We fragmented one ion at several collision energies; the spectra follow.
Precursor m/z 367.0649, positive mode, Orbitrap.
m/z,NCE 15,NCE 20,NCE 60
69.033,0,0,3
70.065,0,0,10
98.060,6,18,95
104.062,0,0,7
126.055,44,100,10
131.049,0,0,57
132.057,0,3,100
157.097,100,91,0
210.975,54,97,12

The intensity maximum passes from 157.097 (C7H13N2O2+) at low energy to 132.057 (C9H8O+) at high energy.
Adduct: [M+H]+
Fragments: 210.975 C9H8BrO+, 157.097 C7H13N2O2+, 132.057 C9H8O+, 131.049 C9H7O+, 126.055 C6H8NO2+, 98.060 C5H8NO+, 70.065 C4H8N+
Formula: C16H19BrN2O3
Smiles: CN(C(=O)CN1CCCC1=O)C1CCOc2ccc(Br)cc21
